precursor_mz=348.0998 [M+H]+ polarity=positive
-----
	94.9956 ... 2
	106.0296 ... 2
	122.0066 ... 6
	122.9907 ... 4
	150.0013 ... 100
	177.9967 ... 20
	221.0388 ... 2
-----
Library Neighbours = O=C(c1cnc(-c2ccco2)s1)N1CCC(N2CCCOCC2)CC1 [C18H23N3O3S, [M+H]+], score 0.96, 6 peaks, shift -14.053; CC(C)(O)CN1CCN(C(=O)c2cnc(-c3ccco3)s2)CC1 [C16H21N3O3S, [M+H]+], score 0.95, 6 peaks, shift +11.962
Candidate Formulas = C11H18ClN7O2S (-1.7 ppm), C14H16F3N3O2S (+2.9 ppm), C13H18ClF4NO3 (+4.0 ppm), C16H17N3O4S (-4.2 ppm), C11H23ClFN3O2S2 (+6.0 ppm); 91 CHNOPSFCl formulas within 10 ppm
Formula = C14H16F3N3O2S
Fragments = 177.9967 C8H4NO2S+; 150.0013 C7H4NOS+
Smiles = CCN(CCNC(=O)c1cnc(-c2ccco2)s1)CC(F)(F)F
Name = N-{2-[ethyl(2,2,2-trifluoroethyl)amino]ethyl}-2-(furan-2-yl)-1,3-thiazole-5-carboxamide
Instrument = Bruker timsTOF Pro 2
Collision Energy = 60 eV
Ccs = 174.9
